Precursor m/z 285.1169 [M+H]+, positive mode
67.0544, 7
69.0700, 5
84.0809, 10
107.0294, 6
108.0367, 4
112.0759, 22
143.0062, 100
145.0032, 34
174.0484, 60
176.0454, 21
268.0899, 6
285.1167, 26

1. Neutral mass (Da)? 284.1092
2. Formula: C14H18ClFN2O
3. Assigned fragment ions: 174.0484 C8H10ClFN+, 143.0062 C7H5ClF+, 112.0759 C6H10NO+, 84.0809 C5H10N+, 67.0544 C5H7+
4. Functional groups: amide, primary amine, benzene ring, aryl fluoride, aryl chloride
5. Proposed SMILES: C(c1ccc(F)cc1Cl)N(C)C(=O)C1CCCC1N
6. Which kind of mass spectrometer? Bruker timsTOF Pro 2
7. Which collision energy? 20/40/60 eV combined
8. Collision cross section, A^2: 163.9
